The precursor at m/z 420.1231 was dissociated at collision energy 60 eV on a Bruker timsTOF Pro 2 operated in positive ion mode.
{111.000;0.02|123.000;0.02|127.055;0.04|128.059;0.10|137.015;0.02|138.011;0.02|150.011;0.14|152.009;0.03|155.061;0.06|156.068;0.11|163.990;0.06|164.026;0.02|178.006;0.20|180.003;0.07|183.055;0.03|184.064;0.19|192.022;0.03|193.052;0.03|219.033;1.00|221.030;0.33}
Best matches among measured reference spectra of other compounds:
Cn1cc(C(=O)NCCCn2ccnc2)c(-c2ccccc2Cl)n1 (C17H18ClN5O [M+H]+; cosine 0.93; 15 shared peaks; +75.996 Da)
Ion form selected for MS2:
[M+H]+
Which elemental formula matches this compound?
C22H18ClN5O2
What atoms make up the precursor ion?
C22H19ClN5O2+
Top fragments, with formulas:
219.033 C11H8ClN2O+; 183.055 C11H7N2O+; 156.068 C10H8N2+; 155.061 C10H7N2+
Structure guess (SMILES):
Cc1cc(Oc2ncccn2)ccc1NC(=O)c1cn(C)nc1-c1ccccc1Cl
